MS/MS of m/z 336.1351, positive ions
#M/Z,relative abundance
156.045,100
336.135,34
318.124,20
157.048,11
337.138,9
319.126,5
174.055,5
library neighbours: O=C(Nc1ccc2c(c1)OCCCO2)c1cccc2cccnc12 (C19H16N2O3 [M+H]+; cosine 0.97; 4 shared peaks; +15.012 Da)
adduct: [M+H]+
candidate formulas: C12H17N9OS (+0.4 ppm), C19H17N3O3 (+2.5 ppm), C17H19F2N3S (+3.1 ppm); 60 CHNOPSFCl formulas within 10 ppm
formula: C19H17N3O3
fragments: 318.124 C19H16N3O2+, 174.055 C10H8NO2+, 156.045 C10H6NO+
groups: amide; benzene ring; pyridine
smiles: NC(=O)CCOc1ccc(NC(=O)c2cccc3cccnc23)cc1
instrument: Bruker timsTOF Pro 2
collision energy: 20 eV
ccs: 188.6
